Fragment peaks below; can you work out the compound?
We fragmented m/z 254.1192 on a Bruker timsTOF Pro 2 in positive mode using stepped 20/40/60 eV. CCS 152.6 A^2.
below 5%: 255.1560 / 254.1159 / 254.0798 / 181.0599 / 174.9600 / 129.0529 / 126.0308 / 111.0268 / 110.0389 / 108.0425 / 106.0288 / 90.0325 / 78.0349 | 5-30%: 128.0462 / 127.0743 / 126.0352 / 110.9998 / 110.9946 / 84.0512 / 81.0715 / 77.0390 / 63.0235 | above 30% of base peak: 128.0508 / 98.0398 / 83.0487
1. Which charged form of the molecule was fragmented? [M+H]+
2. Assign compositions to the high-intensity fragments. 128.0508 C6H7FNO+, 98.0398 C5H5FN+, 83.0487 C5H7O+
3. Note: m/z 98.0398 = C5H5FN+
4. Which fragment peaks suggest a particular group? 77.0390 = phenyl
5. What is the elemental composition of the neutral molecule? C13H16FNO3
6. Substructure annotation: amide, phenol, benzene ring, aryl fluoride
7. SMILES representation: c1ccc(F)c(NC(=O)CC2CCOCC2)c1O
